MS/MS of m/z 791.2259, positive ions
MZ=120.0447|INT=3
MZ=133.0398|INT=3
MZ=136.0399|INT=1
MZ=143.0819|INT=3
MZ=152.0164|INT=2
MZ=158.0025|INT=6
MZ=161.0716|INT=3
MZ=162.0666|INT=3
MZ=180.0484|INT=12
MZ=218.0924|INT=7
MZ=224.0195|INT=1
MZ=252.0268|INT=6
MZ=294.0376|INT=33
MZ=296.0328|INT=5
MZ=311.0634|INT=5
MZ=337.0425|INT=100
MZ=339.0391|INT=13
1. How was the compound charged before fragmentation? [2M+H]+
2. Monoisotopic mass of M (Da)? 395.1086
3. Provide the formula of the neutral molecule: C16H21N5O3S2
4. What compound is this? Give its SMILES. CCOc1ccccc1Nc1nnc(SCC(=O)NC(=O)NC(C)C)s1
5. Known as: 1-[2-({5-[(2-ethoxyphenyl)amino]-1,3,4-thiadiazol-2-yl}sulfanyl)acetyl]-3-(propan-2-yl)urea
6. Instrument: Bruker timsTOF Pro 2
7. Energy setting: 60 eV
8. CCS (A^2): 268.7
